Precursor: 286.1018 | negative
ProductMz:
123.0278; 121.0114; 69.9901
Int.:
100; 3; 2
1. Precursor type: [M-H]-
2. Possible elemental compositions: C15H17N3OS (-0.5 ppm), C10H20F2NO4P (-2.5 ppm), C7H16ClF2N7O (+6.2 ppm); 29 CHNOPSFCl formulas within 10 ppm
3. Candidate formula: C15H17N3OS
4. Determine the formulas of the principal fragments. 123.0278 C7H7S-
5. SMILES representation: O=C(NC1CCc2nccn2C1)c1cc2c(s1)CCC2
6. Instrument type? Bruker timsTOF Pro 2
7. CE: 40 eV
8. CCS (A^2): 175.3
